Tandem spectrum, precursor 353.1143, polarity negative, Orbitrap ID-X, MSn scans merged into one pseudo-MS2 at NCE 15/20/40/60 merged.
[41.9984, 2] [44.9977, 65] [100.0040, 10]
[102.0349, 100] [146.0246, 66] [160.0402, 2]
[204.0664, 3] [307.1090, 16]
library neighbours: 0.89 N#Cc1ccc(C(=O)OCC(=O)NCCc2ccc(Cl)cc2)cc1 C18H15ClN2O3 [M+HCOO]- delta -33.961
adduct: [M+HCOO]-
candidate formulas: C18H16N2O3 (0.0 ppm), C15H20ClF3O (+2.0 ppm), C13H19F3N2OS (-3.0 ppm); 22 CHNOPSFCl formulas within 5 ppm
formula: C18H16N2O3
diagnostic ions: 41.9984 = cyanate
groups: ester, amide, nitrile, benzene ring
smiles: N#Cc1cccc(C(=O)OCC(=O)NCCc2ccccc2)c1
